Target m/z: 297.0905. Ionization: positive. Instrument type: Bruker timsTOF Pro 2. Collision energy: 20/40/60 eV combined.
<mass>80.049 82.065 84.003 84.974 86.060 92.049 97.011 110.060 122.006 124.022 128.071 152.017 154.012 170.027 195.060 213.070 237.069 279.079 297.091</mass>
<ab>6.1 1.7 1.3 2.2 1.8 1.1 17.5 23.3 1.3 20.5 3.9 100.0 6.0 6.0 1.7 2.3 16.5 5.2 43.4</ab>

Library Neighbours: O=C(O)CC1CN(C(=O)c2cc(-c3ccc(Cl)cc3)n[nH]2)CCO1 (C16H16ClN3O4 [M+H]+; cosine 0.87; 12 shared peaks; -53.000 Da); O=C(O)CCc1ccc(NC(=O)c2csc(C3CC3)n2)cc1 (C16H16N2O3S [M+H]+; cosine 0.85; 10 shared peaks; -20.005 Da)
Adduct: [M+H]+
Formula: C13H16N2O4S
Fragments: 152.017 C7H6NOS+; 124.022 C6H6NS+; 110.060 C6H8NO+
Smiles: O=C(O)CC1CN(C(=O)c2csc(C3CC3)n2)CCO1
